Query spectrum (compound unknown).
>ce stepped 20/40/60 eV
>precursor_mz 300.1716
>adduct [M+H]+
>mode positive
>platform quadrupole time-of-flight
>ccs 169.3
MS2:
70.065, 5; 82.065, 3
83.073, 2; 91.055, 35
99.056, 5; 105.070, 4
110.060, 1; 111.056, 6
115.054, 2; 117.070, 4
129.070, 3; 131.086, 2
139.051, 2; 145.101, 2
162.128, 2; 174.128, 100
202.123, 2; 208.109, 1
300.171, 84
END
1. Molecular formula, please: C17H21N3O2
2. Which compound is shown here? 2-(2-benzylpyrrolidin-1-yl)-N-(5-methyl-1,2-oxazol-3-yl)acetamide
3. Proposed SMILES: Cc1cc(NC(=O)CN2CCCC2Cc2ccccc2)no1
